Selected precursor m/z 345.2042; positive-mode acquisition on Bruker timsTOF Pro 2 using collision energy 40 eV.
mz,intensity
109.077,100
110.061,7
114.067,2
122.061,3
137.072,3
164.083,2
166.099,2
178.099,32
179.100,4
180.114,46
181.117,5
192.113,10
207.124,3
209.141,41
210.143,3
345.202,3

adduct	[M+H]+
neutral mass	344.1961
formula	C17H24N6O2
rdbe	9
smiles	Cc1c(CC(=O)N2CCC(c3cc(O)nc(N(C)C)n3)C2)cnn1C
